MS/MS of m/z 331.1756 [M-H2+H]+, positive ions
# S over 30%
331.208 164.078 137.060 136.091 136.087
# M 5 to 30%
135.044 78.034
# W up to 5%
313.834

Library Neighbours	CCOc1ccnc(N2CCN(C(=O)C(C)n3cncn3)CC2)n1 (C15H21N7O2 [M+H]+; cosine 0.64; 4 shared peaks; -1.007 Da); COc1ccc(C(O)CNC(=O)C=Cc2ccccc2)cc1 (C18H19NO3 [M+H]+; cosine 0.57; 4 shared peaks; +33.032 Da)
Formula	C17H24N4O3
Precursor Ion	C17H23N4O3+
Fragments	137.060 C8H9O2+, 136.087 C7H10N3+, 135.044 C8H7O2+
Groups	amide; furan
Smiles	CN(CC1OCCC1c1nc(C)n[nH]1)C(=O)c1oc(CC)cc1C
Instrument	Bruker timsTOF Pro 2
Collision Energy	40 eV
Ccs	171.6
